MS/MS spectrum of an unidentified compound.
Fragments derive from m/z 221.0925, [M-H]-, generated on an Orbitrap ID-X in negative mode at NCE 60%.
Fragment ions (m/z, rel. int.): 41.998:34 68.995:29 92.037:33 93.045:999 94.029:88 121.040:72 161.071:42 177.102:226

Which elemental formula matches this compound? C11H14N2O3
Structure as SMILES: CC(C)(C)C(=O)Nc1ccncc1C(=O)O
